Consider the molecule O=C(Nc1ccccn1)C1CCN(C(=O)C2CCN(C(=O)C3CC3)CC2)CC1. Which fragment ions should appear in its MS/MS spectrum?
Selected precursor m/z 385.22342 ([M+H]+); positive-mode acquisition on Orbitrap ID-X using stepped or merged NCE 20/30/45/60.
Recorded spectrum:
high, > 30 % | 112.07557 [C6H10NO+],385.22308 [C21H29N4O3+],84.08055 [C5H10N+]
mid, 5–30 % | 95.06024 [C5H7N2+],206.12907 [C11H16N3O+],180.10214 [C10H14NO2+],152.10704 [C9H14NO+],69.03329 [C4H5O+],317.19759 [C17H25N4O2+]
low, ≤ 5 % | 56.04930 [C3H6N+],110.05996 [C6H8NO+],67.05402 [C5H7+],94.06487 [C6H8N+],299.18698 [C17H23N4O+],291.17077 [C16H23N2O3+]
